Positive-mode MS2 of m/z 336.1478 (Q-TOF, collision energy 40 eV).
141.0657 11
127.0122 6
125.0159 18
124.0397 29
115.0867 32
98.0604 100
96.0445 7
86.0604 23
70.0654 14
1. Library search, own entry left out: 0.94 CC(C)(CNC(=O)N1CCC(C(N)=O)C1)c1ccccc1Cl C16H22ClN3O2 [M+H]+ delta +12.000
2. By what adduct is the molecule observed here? [M+H]+
3. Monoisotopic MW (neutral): 335.1401
4. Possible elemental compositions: C17H22ClN3O2 (+1.4 ppm), C11H23F2NO8 (+4.0 ppm), C14H22FNO7 (+7.4 ppm), C12H20ClF2N7 (-9.4 ppm), C8H23F2N7OS2 (+9.4 ppm); 48 CHNOPSFCl formulas within 10 ppm
5. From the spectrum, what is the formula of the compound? C17H22ClN3O2
6. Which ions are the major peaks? 141.0657 C6H9N2O2+, 125.0159 C7H6Cl+, 124.0397 C6H6NO2+, 115.0867 C5H11N2O+, 98.0604 C5H8NO+, 96.0445 C5H6NO+, 86.0604 C4H8NO+, 70.0654 C4H8N+
7. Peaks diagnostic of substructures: 125.0159 = chlorobenzyl, 70.0654 = pyrrolinium (proline/pyrrolidine immonium)
8. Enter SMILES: NC(=O)C1CCN(C(=O)NCC2(c3ccc(Cl)cc3)CCC2)C1
9. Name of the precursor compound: N1-{[1-(4-chlorophenyl)cyclobutyl]methyl}pyrrolidine-1,3-dicarboxamide
